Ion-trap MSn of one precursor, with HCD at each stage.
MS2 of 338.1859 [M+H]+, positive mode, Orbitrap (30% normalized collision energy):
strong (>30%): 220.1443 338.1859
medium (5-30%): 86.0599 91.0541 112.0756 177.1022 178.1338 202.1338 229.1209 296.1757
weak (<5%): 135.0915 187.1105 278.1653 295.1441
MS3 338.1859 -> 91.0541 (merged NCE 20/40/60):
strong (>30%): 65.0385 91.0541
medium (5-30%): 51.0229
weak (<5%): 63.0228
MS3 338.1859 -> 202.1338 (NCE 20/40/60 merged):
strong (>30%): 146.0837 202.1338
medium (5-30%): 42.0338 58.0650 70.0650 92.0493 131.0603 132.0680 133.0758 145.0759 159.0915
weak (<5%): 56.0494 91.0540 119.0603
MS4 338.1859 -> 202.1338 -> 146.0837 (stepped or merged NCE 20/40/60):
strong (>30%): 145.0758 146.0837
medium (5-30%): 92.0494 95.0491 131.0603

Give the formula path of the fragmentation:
C20H24N3O2+ -(C13H17N3O2)-> C7H7+
C20H24N3O2+ -(C8H8O2)-> C12H16N3+ -(C3H6N)-> C9H10N2+
1. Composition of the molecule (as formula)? C20H23N3O2
2. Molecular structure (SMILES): CC(=O)N1CCN(c2ccccc2NC(=O)Cc2ccccc2)CC1
